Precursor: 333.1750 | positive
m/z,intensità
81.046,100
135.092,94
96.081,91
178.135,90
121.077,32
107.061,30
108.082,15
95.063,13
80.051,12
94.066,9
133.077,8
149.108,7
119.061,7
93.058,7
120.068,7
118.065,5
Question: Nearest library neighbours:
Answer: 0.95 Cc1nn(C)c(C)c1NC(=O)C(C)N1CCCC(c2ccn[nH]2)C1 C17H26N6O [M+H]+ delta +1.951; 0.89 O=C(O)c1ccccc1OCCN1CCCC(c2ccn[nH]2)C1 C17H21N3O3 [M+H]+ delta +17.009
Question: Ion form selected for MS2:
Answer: [M+H]+
Question: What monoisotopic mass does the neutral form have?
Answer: 332.1671
Question: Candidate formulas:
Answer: C11H23F3N4O4 (+1.8 ppm), C17H24N4OS (+1.9 ppm), C15H29N2O2PS (-3.0 ppm), C15H26FN2O3P (+3.7 ppm); 35 CHNOPSFCl formulas within 10 ppm
Question: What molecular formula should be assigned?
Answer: C17H24N4OS
Question: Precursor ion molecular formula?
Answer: C17H25N4OS+
Question: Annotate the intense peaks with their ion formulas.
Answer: 178.135 C10H16N3+; 135.092 C8H11N2+; 121.077 C7H9N2+; 108.082 C7H10N+; 107.061 C6H7N2+; 96.081 C6H10N+; 81.046 C4H5N2+; 80.051 C5H6N+
Question: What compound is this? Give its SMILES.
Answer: C1CCN(C(C)C(=O)NCCc2cccs2)CC1c1ccn[nH]1
Question: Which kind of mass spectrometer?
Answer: Bruker timsTOF Pro 2
Question: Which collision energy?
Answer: 60 eV
Question: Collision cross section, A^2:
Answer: 180.9
